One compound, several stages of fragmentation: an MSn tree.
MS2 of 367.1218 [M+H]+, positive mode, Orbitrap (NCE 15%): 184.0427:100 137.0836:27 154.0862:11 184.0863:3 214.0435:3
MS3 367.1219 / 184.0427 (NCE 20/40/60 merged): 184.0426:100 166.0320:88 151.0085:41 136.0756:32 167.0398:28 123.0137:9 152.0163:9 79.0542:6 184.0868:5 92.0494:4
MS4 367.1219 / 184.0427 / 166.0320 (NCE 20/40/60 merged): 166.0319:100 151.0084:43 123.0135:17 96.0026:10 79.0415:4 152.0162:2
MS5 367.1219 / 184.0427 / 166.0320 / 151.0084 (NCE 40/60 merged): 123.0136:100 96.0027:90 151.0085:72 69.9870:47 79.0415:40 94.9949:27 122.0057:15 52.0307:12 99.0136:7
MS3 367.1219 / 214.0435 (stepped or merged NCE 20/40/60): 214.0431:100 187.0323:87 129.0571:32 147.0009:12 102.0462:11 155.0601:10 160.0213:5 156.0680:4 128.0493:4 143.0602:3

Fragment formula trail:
C19H19N4O2S+, minus C11H9N3 gives C8H10NO2S+, minus H2O gives C8H8NOS+, minus CH3 gives C7H5NOS+
C19H19N4O2S+, minus C8H11NO2 gives C11H8N3S+
Assigned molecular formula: C19H18N4O2S
Q: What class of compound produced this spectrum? Sulfinylbenzimidazoles
What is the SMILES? COc1ccnc(C[S+]([O-])c2nc3ccc(-n4cccc4)cc3[nH]2)c1C
Compound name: (4-methoxy-3-methylpyridin-2-yl)methyl-oxido-(5-pyrrol-1-yl-1H-benzimidazol-2-yl)sulfanium
